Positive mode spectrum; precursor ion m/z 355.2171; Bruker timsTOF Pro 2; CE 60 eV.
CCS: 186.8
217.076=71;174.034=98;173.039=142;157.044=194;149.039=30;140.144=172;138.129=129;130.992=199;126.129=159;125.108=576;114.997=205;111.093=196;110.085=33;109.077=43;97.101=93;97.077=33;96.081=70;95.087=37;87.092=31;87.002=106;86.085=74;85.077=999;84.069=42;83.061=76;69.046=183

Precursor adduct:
[M+H]+
Mass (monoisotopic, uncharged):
354.2089
What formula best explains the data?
C17H30N4O2S
Output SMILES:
C(C)(C)n1cnc(S(=O)(=O)N2CCN(C3CCC(C)CC3)CC2)c1
